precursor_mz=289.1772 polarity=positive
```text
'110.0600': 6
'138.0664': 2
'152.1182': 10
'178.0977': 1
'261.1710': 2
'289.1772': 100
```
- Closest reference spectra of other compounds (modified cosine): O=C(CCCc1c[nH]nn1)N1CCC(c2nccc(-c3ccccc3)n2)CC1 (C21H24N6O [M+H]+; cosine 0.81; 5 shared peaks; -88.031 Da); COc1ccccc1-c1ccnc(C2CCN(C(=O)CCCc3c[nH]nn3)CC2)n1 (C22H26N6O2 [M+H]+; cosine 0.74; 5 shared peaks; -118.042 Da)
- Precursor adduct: [M+H]+
- What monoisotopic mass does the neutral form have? 288.1699
- Candidate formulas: C14H20N6O (+0.2 ppm), C16H23F3O (-0.6 ppm), C14H28N2S2 (+1.8 ppm), C11H21FN6O2 (-3.7 ppm), C9H20F4N6 (+4.7 ppm); 8 CHNOPSFCl formulas within 5 ppm
- Empirical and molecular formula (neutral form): C14H20N6O
- Give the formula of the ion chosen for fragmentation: C14H21N6O+
- Major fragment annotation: 152.1182 C8H14N3+; 110.0600 C6H8NO+
- Rings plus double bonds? 8
- Notes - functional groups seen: amide; piperidine; imidazole
- Structural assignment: c1(C2CCCN(C(=O)Cc3cn(CC)nn3)C2)ncc[nH]1
- Which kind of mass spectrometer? Orbitrap ID-X
- Collision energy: NCE 15
